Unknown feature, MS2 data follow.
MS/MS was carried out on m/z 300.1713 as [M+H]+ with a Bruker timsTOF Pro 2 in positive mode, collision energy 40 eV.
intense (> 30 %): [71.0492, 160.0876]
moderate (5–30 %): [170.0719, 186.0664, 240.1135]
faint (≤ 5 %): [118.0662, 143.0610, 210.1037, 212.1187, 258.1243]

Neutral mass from [M+H]+: 300.1713 - 1.0073 = 299.1640 Da.
22 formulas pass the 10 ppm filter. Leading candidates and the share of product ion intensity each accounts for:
C17H21N3O2 +2.2 ppm, 100%
C15H26NO3P -3.4 ppm, 95%
C16H26ClNO2 -4.0 ppm, 93%
Best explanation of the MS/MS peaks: C17H21N3O2 (+2.2 ppm, RDBE 9).
Fragment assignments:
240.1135 C14H14N3O+, loss of C3H8O
186.0664 C10H8N3O+, loss of C7H14O
170.0719 C10H8N3+, loss of C7H14O2
160.0876 C9H10N3+, loss of C8H12O2
71.0492 C4H7O+, loss of C13H15N3O
Likely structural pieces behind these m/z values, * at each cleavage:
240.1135 *C(*)C(=O)Nc1cc(-c2ccccc2)nn1C(C)C
186.0664 *C(=O)Nc1cc(-c2ccccc2)nn1*
160.0876 *Nc1cc(-c2ccccc2)nn1*
71.0492 *C1CCCO1
Annotated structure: N-[3-phenyl-1-(propan-2-yl)-1H-pyrazol-5-yl]oxolane-2-carboxamide (C17H21N3O2), CC(C)n1nc(-c2ccccc2)cc1NC(=O)C1CCCO1
